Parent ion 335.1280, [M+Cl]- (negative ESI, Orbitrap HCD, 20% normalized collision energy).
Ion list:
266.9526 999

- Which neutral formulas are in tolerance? C16H20N4O2 (-0.1 ppm), C16H28OS2 (+1.5 ppm), C13H24ClF3N2 (+2.0 ppm); 13 CHNOPSFCl formulas within 5 ppm
- Provide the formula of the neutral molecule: C16H20N4O2
